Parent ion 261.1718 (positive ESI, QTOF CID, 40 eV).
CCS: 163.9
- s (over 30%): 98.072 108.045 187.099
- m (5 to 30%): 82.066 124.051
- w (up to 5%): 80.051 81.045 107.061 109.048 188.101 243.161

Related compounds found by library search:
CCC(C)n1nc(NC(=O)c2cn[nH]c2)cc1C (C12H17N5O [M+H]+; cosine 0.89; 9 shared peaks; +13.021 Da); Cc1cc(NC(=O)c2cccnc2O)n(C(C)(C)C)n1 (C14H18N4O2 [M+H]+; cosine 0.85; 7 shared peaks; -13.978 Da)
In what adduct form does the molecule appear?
[M+H]+
neutral_monoisotopic_mass:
260.1637
Neutral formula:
C14H20N4O
Composition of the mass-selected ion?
C14H21N4O+
Q: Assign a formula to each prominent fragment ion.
243.161 C14H19N4+; 187.099 C10H11N4+; 124.051 C5H6N3O+; 108.045 C6H6NO+; 98.072 C4H8N3+; 82.066 C5H8N+
Which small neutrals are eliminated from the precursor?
H2O (water) to 243.161
Detected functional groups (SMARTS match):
amide; pyrazole
Library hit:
N-[1-(butan-2-yl)-5-methyl-1H-pyrazol-3-yl]-2-methyl-1H-pyrrole-3-carboxamide
What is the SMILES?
CCC(C)n1nc(NC(=O)c2cc[nH]c2C)cc1C
